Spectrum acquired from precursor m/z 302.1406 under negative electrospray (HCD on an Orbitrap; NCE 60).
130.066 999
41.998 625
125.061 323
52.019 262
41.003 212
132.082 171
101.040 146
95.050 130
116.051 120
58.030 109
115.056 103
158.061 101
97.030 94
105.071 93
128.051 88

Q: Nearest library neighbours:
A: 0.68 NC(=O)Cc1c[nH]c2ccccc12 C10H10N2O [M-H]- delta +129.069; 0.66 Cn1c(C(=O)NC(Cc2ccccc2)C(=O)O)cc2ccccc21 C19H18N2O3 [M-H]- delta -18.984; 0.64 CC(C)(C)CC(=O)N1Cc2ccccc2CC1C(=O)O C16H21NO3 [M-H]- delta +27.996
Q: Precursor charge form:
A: [M-H]-
Q: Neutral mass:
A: 303.1471
Q: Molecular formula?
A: C17H21NO4
Q: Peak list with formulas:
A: 130.066 C9H8N-, 125.061 C7H9O2-, 52.019 C3H2N-, 41.998 CNO-, 41.003 C2HO-
Q: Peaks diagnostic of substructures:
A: 41.998 = cyanate
Q: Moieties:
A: carboxylic acid; amide; benzene ring
Q: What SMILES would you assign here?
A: O=C(O)C1c2ccccc2CCN1C(=O)CCC1CCCO1
